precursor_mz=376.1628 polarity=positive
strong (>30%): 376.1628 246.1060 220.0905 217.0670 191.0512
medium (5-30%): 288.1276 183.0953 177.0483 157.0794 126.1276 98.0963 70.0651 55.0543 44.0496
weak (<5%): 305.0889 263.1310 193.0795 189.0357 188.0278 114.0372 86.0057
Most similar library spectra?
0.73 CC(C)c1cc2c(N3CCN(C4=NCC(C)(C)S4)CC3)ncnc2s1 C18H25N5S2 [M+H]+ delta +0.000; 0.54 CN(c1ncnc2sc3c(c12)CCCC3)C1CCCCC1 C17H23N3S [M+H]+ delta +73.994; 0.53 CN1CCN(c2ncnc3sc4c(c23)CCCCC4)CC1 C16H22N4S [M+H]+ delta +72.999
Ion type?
[M+H]+
Monoisotopic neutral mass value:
375.1551
Possible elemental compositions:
C18H25N5S2 (+1.0 ppm), C16H27FN3O2PS (+2.6 ppm), C11H23F2N5O7 (-2.7 ppm); 38 CHNOPSFCl formulas within 5 ppm
Which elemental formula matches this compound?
C18H25N5S2
Suggested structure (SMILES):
CCCc1cc2c(N3CCN(C4=NCC(C)(C)S4)CC3)ncnc2s1
Q: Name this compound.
MI 2
Instrument:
Orbitrap ID-X
Collision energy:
merged NCE 20/45/60
